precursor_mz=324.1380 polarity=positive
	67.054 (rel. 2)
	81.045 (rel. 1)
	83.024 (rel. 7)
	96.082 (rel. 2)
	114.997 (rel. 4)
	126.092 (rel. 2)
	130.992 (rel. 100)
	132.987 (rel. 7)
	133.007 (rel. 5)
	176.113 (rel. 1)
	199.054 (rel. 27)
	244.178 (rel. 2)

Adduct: [M+H-H2O]+
Candidate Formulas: C15H23N3O4S (+1.1 ppm), C13H25F2N3OS2 (+1.7 ppm), C18H19F4NO (+3.0 ppm), C15H20FN3O5 (+7.6 ppm), C10H21F2N7O2S (-9.6 ppm); 52 CHNOPSFCl formulas within 10 ppm
Formula: C15H23N3O4S
Precursor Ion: C15H22N3O3S+
Smiles: O=C(O)CC1CCCN(S(=O)(=O)c2cnn(C3CCCC3)c2)C1
Name: 2-{1-[(1-cyclopentyl-1H-pyrazol-4-yl)sulfonyl]piperidin-3-yl}acetic acid
Instrument: Bruker timsTOF Pro 2
Collision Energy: 40 eV
Ccs: 172.2
